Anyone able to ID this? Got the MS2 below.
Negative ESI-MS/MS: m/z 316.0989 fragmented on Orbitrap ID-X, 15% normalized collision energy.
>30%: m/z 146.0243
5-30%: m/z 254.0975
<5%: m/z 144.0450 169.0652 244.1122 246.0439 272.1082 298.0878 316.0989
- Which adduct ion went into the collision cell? [M-H]-
- Assign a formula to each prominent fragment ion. 272.1082 C19H14NO-, 254.0975 C19H12N-, 146.0243 C8H4NO2-
- MolecularFormula: C20H15NO3
- RDBE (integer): 14
- Substructures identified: lactam, ketone, alcohol, benzene ring
- Canonical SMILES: O=C(CC1(O)C(=O)Nc2ccccc21)c1ccc2ccccc2c1
